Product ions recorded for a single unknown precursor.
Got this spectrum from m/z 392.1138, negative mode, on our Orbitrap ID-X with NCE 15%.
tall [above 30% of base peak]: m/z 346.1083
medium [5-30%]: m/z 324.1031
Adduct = [M+HCOO]-
Neutral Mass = 347.1158
Precursor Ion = C22H18NO6-
Fragments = 346.1083 C21H16NO4-
Neutral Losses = CH2O2 (formic acid from the adduct) to 346.1083
Formula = C21H17NO4
Groups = amide, methoxy, benzene ring, furan
Smiles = COc1cc(OC)cc(C(=O)Nc2ccc3c(c2)oc2ccccc23)c1
Name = N-dibenzofuran-3-yl-3,5-dimethoxybenzamide
